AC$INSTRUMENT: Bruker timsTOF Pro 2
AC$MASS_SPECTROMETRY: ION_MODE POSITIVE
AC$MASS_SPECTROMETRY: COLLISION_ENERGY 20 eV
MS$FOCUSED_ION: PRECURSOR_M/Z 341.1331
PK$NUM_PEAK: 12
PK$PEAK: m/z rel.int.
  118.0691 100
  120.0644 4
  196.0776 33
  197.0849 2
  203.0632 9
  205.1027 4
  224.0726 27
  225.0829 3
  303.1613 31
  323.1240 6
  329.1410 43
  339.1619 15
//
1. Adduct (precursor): [M+H]+
2. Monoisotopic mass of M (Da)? 340.1257
3. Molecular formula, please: C16H21FN2O3S
4. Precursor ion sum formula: C16H22FN2O3S+
5. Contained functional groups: amide; alcohol; thioether; benzene ring; aryl fluoride
6. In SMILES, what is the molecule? O=C(Cc1ccc(F)cc1)NC(CO)C(=O)N1CCCSCC1
